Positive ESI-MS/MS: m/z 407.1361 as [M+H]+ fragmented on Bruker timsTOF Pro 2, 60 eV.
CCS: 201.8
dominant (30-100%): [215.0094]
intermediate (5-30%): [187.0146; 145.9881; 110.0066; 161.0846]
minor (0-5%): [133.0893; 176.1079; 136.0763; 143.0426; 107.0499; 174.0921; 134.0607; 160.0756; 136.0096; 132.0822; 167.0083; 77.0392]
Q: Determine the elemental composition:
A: C19H20F2N4O2S
Q: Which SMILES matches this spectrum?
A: COc1cccc(N2CCC(NC(=O)c3cc4c(C(F)F)nn(C)c4s3)C2)c1
